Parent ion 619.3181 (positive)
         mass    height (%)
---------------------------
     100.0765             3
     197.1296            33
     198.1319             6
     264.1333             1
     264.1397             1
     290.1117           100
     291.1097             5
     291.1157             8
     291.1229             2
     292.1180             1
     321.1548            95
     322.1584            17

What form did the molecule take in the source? [2M+Na]+
Neutral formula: C13H22N4O4
Key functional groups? amide; imide; tertiary amine; urea; morpholine; pyrrolidine
In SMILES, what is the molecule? CNC(=O)NC(=O)CN1CCCC1C(=O)N1CCOCC1
Instrument: Bruker timsTOF Pro 2
Energy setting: 20/40/60 eV combined
CCS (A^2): 247.6
